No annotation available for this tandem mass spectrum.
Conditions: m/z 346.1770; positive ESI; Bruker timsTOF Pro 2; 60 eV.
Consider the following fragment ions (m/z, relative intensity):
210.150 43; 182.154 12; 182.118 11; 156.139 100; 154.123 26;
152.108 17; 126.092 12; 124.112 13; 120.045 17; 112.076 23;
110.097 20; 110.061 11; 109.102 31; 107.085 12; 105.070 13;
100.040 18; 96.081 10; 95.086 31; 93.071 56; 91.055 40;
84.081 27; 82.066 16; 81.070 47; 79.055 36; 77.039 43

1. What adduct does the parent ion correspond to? [M+H]+
2. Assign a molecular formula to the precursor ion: C18H24N3O4+
3. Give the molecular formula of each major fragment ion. 156.139 C9H18NO+; 93.071 C7H9+; 81.070 C6H9+
4. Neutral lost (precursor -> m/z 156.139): C9H6N2O3
5. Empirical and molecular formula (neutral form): C18H23N3O4
6. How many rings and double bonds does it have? 9
7. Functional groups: amide; piperidine; furan
8. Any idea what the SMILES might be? O=C(CCc1nc(-c2ccco2)no1)N1CCC(C2CCOC2)CC1
